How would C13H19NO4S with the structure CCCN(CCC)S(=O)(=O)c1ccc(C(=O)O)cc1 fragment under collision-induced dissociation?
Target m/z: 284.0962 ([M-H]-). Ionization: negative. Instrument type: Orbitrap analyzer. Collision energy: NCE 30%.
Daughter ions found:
63.962=0.40 <O2S->
64.970=0.27 <HO2S->
139.994=1.00 <C6H4O2S->
141.002=0.78 <C6H5O2S->
164.075=0.66 <C6H14NO2S->
198.059=0.82 <C9H12NO2S->
240.106=0.39 <C12H18NO2S->
284.096=0.10 <C13H18NO4S->
